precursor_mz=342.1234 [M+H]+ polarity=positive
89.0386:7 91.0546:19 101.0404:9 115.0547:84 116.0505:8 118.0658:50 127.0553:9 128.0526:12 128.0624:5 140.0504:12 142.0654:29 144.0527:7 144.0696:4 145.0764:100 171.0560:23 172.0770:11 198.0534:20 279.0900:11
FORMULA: C21H15N3O2
FRAGMENTS: 172.0770 C11H10NO+, 171.0560 C10H7N2O+, 145.0764 C9H9N2+, 142.0654 C10H8N+, 140.0504 C10H6N+
GROUPS: amide; benzene ring; pyridine
SMILES: c1cc(C(=O)Nc2cnc3ccccc3c2)c(=O)[nH]c1-c1ccccc1
INSTRUMENT: Bruker timsTOF Pro 2
COLLISION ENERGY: 60 eV
CCS: 185.9
